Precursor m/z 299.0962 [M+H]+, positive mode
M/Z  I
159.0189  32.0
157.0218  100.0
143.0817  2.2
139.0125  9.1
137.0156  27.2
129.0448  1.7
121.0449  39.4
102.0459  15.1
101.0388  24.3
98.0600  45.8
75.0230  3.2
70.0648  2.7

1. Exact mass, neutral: 298.0884
2. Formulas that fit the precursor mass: C7H15F5N4OS (+0.8 ppm), C10H17F2N2O4P (-1.6 ppm), C14H16ClFN2O2 (+1.6 ppm), C10H9F3N8 (-4.4 ppm), C8H11FN10S (+5.5 ppm); 45 CHNOPSFCl formulas within 10 ppm
3. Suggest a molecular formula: C14H16ClFN2O2
4. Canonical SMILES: C1CCC(=O)NC1C(=O)NC(C)c1ccc(F)cc1Cl
5. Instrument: Bruker timsTOF Pro 2
6. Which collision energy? 40 eV
7. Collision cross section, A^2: 173.0
